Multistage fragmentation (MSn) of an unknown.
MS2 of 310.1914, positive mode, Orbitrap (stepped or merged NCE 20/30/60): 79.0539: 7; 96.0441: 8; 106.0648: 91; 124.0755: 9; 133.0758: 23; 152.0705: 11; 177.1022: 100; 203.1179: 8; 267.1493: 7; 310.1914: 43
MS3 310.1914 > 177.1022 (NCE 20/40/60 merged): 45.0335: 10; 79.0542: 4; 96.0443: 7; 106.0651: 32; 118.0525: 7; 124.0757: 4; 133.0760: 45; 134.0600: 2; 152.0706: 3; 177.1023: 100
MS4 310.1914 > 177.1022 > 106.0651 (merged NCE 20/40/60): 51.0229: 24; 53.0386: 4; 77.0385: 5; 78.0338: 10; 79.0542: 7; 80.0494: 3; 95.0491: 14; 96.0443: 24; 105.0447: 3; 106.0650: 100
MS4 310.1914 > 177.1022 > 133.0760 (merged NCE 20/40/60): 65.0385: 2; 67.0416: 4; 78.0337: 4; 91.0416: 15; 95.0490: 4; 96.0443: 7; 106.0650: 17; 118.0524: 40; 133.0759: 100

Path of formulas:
C19H24N3O+ -(C9H11N)-> C10H13N2O+ -(C3H5NO)-> C7H8N+
C19H24N3O+ -(C9H11N)-> C10H13N2O+ -(C2H4O)-> C8H9N2+
ADDUCT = [M+H]+
FORMULA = C19H23N3O
SMILES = N1(C(=O)c2ncccc2CC)CCN(c2cccc(C)c2)CC1
